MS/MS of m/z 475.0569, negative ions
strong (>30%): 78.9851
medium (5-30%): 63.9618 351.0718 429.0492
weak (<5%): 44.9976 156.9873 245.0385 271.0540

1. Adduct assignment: [M+HCOO]-
2. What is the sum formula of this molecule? C18H20ClFN2O3S2
3. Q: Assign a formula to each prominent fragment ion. 63.9618 O2S-
4. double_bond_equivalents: 9
5. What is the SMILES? CS(=O)(=O)N(CC(=O)NCCSCc1cccc(Cl)c1)c1ccc(F)cc1
6. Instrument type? Orbitrap ID-X
7. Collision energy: NCE 15%
